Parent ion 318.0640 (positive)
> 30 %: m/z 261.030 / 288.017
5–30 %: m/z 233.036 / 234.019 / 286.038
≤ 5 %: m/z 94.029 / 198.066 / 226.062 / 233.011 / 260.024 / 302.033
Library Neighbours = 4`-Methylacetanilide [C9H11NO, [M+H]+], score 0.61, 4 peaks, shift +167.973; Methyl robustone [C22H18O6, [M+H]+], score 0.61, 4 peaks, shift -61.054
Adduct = [M+H]+
Candidate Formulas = C15H12ClN3O3 (0.0 ppm), C14H4FN9 (-2.0 ppm), C10H13Cl2N7O (+2.7 ppm), C16H7F4N3 (-2.8 ppm), C9H12F4N3O3P (+4.7 ppm); 31 CHNOPSFCl formulas within 5 ppm
Formula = C15H12ClN3O3
Smiles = COc1c(Cl)cc(-c2nc3ncccc3o2)cc1NC(C)=O
Name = N-(3-chloro-2-methoxy-5-[1,3]oxazolo[4,5-b]pyridin-2-ylphenyl)acetamide
Instrument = Orbitrap ID-X
Collision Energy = NCE 60%
